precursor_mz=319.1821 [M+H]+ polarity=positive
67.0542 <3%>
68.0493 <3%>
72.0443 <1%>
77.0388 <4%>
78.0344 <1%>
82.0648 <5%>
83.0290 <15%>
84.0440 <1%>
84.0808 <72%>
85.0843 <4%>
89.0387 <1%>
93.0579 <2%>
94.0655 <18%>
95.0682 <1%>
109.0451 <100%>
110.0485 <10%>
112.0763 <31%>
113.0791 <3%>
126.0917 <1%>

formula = C18H23FN2O2
groups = amide; benzene ring; piperidine; aryl fluoride
smiles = C1CN(C(C)=O)CCC1C(=O)N(Cc1cccc(F)c1)C1CC1
name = 1-acetyl-N-cyclopropyl-N-[(3-fluorophenyl)methyl]piperidine-4-carboxamide
instrument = Bruker timsTOF Pro 2
collision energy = 60 eV
ccs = 168.3
